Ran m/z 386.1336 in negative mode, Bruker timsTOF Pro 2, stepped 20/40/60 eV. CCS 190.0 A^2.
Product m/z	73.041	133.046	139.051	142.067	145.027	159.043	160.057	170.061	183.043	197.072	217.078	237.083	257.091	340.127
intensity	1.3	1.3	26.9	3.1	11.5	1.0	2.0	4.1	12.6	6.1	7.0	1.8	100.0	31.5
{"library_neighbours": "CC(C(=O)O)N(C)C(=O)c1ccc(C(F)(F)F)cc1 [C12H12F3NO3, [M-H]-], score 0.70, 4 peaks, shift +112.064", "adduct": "[M+HCOO]-", "candidate_formulas": "C17H22F2NO2P (-0.7 ppm), C16H18F3N3O2 (+0.8 ppm), C12H28N3O2PS2 (-1.9 ppm); 57 CHNOPSFCl formulas within 10 ppm", "formula": "C16H18F3N3O2", "precursor_ion": "C17H19F3N3O4-", "name": "2-[(cyclopropylcarbamoyl)amino]-N-{2-[2-(trifluoromethyl)phenyl]cyclopropyl}acetamide", "smiles": "O=C(CNC(=O)NC1CC1)NC1CC1c1ccccc1C(F)(F)F"}
